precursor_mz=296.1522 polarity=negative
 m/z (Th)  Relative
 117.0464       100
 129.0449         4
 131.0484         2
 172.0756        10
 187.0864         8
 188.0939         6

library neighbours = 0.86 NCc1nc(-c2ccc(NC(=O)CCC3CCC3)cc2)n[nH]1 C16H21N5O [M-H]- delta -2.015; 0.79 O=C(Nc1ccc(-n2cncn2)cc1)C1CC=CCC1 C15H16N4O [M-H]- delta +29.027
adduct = [M-H]-
formula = C16H19N5O
fragments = 188.0939 C9H10N5-; 172.0756 C11H10NO-; 129.0449 C8H5N2-
smiles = NCc1nc(-c2ccc(NC(=O)C3C4CCCC43)cc2)n[nH]1
name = N-{4-[5-(aminomethyl)-1H-1,2,4-triazol-3-yl]phenyl}bicyclo[3.1.0]hexane-6-carboxamide
instrument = Bruker timsTOF Pro 2
collision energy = 60 eV
ccs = 181.8
